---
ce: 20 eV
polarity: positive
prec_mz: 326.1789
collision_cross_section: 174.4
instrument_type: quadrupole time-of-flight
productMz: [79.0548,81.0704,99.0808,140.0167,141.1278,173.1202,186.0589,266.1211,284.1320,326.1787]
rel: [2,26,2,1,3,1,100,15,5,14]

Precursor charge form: [M+H]+. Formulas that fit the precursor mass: C15H21F2N5O (+0.6 ppm), C17H27NO3S (+1.4 ppm), C12H28ClN5OS (+4.0 ppm), C15H24FN5S (-6.2 ppm); 26 CHNOPSFCl formulas within 10 ppm. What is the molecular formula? C17H27NO3S. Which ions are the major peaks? 266.1211 C14H20NO2S+; 186.0589 C8H12NO2S+; 81.0704 C6H9+. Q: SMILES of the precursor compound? c1(NC2CCC(OC(C)C)CC2)ccccc1S(=O)(=O)CC. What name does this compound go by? 2-(ethanesulfonyl)-N-[4-(propan-2-yloxy)cyclohexyl]aniline.
